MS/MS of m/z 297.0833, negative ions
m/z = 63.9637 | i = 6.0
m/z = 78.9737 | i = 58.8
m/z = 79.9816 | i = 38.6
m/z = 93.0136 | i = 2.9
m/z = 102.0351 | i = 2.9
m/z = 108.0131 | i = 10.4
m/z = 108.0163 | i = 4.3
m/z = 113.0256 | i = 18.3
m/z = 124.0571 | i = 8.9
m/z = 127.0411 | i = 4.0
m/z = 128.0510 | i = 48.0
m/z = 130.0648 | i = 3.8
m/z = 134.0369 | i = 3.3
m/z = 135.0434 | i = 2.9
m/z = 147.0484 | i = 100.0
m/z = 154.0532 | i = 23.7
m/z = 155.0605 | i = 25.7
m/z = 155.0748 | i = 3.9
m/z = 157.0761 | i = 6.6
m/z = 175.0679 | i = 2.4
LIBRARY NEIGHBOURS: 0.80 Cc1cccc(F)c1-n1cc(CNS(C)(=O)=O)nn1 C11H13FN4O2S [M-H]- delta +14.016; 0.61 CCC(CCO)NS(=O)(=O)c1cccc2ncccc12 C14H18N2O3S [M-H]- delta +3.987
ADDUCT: [M-H]-
CANDIDATE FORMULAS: C20H11FN2 (-0.2 ppm), C12H15FN4O2S (+2.0 ppm), C11H20ClFN2O2S (-4.1 ppm), C16H20Cl2O (+4.9 ppm), C11H19FO6S (+6.5 ppm); 42 CHNOPSFCl formulas within 10 ppm
FORMULA: C12H15FN4O2S
FRAGMENTS: 108.0131 C2H6NO2S-; 79.9816 H2NO2S-; 78.9737 HNO2S-
RDBE: 7
SMILES: O=S(=O)(CC)NCc1cn(-c2c(C)cccc2F)nn1
INSTRUMENT: Bruker timsTOF Pro 2
COLLISION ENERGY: 60 eV
CCS: 170.9
